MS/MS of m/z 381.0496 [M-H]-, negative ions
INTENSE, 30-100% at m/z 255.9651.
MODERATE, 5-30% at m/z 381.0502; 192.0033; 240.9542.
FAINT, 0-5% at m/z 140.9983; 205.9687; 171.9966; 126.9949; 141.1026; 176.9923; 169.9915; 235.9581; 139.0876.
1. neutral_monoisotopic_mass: 382.0566
2. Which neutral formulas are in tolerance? C14H17ClF2N2O4S (+0.8 ppm), C16H16FN2O4PS (+4.3 ppm), C9H16Cl2N10OS (-9.8 ppm); 206 CHNOPSFCl formulas within 10 ppm
3. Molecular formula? C14H17ClF2N2O4S
4. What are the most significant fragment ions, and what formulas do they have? 255.9651 C7H5ClF2NO3S-, 240.9542 C7H4ClF2O3S-, 205.9687 C6H5ClNO3S-
5. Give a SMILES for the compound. CC1(C)NC(=O)CCC1NS(=O)(=O)c1ccc(OC(F)F)c(Cl)c1
6. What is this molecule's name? 3-chloro-4-(difluoromethoxy)-N-(2,2-dimethyl-6-oxopiperidin-3-yl)benzene-1-sulfonamide
7. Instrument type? Bruker timsTOF Pro 2
8. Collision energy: 40 eV
9. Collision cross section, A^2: 180.9
